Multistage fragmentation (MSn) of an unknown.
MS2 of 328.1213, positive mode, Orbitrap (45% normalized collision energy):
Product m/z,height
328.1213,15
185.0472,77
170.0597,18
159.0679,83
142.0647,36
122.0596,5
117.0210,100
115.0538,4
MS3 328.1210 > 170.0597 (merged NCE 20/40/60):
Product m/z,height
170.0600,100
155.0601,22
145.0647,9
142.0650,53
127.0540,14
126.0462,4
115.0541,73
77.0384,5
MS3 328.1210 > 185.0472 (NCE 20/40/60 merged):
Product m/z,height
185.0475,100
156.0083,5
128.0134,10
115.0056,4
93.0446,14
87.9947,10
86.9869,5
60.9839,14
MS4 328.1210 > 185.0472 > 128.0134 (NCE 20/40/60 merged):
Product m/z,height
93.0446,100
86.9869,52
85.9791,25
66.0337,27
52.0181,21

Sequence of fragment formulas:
C18H19ClN3O+ -(C7H11ClN2)-> C11H8NO+
C18H19ClN3O+ -(C10H9N)-> C8H10ClN2O+
{"adduct": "[M+H]+", "formula": "C18H18ClN3O", "smiles": "CCCc1nn(C)c(C(=O)Nc2cccc3ccccc23)c1Cl"}
